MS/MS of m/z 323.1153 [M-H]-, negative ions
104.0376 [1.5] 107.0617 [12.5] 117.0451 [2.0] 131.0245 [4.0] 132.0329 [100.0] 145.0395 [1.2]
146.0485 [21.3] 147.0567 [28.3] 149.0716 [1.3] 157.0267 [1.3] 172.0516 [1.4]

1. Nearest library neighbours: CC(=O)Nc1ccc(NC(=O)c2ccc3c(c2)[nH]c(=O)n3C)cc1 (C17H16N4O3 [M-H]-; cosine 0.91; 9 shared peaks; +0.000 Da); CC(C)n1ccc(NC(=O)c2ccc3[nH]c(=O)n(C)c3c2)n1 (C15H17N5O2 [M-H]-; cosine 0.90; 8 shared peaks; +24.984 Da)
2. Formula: C17H16N4O3
3. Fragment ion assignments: 147.0567 C8H7N2O-; 146.0485 C8H6N2O-; 132.0329 C7H4N2O-; 131.0245 C7H3N2O-; 107.0617 C6H7N2-
4. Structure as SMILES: CC(=O)Nc1cccc(NC(=O)c2ccc3c(c2)[nH]c(=O)n3C)c1
5. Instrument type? Bruker timsTOF Pro 2
6. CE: 60 eV
7. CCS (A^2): 187.7
